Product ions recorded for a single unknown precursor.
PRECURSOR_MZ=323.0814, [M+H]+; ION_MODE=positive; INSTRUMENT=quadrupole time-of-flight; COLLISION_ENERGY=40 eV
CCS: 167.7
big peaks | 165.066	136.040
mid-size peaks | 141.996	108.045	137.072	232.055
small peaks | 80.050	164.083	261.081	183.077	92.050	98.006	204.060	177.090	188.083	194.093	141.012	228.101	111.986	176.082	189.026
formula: C13H14N4O4S
smiles: Cc1nn(C)c(=O)c(C(=O)NCc2nc(C(=O)O)cs2)c1C
